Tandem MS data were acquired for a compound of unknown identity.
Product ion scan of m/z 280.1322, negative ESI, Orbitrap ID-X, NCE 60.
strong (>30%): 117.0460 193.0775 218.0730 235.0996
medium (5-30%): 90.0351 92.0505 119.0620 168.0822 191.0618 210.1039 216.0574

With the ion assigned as [M-H]-, the free molecule has mass 280.1322 + 1.0073 = 281.1395.
Only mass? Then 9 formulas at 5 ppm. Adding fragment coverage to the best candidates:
C11H16FN7O -2.0 ppm, 95%
C14H15N7 +2.1 ppm, 95%
C13H20ClN5 -4.4 ppm, 38%
Fragment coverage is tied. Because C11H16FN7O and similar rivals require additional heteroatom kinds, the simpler C14H15N7 is chosen (+2.1 ppm; RDBE 11).
Peak-by-peak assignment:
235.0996 C14H11N4-, loss of H3N3
119.0620 C7H7N2-, loss of C7H7N5
117.0460 C7H5N2-, loss of C7H9N5
92.0505 C6H6N-, loss of C8H8N6
90.0351 C6H4N-, loss of C8H10N6
Cleaved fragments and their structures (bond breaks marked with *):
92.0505 *Nc1ccc(*)cc1
90.0351 *Nc1ccc(*)cc1
The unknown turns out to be Diminazene; its formula is C14H15N7 and its SMILES is N=C(N)c1ccc(N=NNc2ccc(C(=N)N)cc2)cc1.
What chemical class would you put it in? Benzene and substituted derivatives / Phenylhydrazines
